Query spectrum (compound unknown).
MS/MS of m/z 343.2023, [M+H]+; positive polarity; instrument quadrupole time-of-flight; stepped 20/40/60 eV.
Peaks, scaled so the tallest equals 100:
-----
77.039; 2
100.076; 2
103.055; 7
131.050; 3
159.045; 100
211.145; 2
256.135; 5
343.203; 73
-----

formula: C20H26N2O3
smiles: Cc1oc2ccccc2c1C(=O)N1CCCC(CN2CCOCC2)C1
